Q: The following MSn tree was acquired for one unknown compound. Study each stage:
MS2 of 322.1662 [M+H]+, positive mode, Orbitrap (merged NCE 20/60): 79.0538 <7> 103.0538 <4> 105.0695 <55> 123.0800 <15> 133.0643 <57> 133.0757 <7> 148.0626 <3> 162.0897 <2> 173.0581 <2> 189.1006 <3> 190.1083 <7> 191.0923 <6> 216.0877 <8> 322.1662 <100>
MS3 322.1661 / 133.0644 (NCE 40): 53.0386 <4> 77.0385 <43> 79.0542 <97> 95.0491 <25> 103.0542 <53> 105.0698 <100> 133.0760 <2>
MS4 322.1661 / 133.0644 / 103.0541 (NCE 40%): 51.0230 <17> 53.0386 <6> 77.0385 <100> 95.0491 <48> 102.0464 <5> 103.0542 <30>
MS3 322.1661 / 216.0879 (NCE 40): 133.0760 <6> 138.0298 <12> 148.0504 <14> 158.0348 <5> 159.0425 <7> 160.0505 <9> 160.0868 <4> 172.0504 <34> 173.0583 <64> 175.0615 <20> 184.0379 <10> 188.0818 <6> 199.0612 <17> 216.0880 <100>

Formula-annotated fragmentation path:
C18H20N5O+, minus C9H11N5 gives C9H9O+, minus CH2O gives C8H7+
C18H20N5O+, minus C8H10 gives C10H10N5O+
{"formula": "C18H19N5O", "smiles": "Cc1ccc(C)c(C(=O)Nc2cnc(-n3nc(C)cc3C)nc2)c1"}
